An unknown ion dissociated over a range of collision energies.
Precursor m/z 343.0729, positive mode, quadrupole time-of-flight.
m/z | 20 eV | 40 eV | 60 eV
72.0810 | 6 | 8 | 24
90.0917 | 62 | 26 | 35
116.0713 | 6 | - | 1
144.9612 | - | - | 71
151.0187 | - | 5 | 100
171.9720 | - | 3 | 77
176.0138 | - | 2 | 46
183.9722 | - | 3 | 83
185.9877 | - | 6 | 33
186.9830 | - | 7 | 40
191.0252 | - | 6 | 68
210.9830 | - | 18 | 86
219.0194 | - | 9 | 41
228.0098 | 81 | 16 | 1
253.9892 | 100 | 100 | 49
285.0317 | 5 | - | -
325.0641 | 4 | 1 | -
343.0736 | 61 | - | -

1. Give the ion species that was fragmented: [M+H]+
2. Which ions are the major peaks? 253.9892 C10H6Cl2N3O+; 228.0098 C9H8Cl2N3+; 210.9830 C9H5Cl2N2+; 144.9612 C6H3Cl2+; 90.0917 C4H12NO+; 72.0810 C4H10N+
3. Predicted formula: C14H16Cl2N4O2
4. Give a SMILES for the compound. CC(CO)N(C)C(=O)Nc1ccn(-c2ccc(Cl)cc2Cl)n1
